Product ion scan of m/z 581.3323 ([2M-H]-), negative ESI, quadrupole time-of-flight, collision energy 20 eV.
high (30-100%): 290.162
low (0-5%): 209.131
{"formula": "C14H21N5O2", "rdbe": "7", "name": "1-cyclopentyl-N-methyl-5-oxo-N-[(4H-1,2,4-triazol-3-yl)methyl]pyrrolidine-3-carboxamide", "smiles": "CN(Cc1nnc[nH]1)C(=O)C1CC(=O)N(C2CCCC2)C1"}
